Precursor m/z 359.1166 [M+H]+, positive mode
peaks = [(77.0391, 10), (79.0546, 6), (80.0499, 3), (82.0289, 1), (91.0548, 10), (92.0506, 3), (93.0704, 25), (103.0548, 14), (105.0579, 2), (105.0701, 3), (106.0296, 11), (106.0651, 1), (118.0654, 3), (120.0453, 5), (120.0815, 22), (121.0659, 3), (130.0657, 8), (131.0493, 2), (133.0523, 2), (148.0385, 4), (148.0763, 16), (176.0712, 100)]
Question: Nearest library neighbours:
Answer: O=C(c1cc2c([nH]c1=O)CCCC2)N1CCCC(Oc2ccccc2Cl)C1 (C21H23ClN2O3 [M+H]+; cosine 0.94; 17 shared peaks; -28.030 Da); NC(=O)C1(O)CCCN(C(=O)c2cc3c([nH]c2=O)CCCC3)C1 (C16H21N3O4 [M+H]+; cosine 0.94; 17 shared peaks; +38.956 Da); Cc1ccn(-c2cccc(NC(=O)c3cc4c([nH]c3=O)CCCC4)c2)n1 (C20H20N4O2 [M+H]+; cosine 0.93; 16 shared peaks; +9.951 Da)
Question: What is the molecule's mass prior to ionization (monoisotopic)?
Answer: 358.1084
Question: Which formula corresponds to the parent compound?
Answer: C19H19ClN2O3
Question: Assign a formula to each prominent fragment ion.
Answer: 176.0712 C10H10NO2+, 148.0763 C9H10NO+, 120.0815 C8H10N+, 106.0296 C6H4NO+, 103.0548 C8H7+, 93.0704 C7H9+, 91.0548 C7H7+, 77.0391 C6H5+
Question: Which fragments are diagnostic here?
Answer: 77.0391 = phenyl
Question: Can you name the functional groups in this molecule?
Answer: amide, benzene ring, pyridine, aryl chloride
Question: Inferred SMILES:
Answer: O=C(c1cc2c([nH]c1=O)CCCC2)N1CC(Oc2ccccc2Cl)C1
Question: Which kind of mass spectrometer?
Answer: Bruker timsTOF Pro 2
Question: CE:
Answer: 60 eV
Question: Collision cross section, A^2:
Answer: 187.0
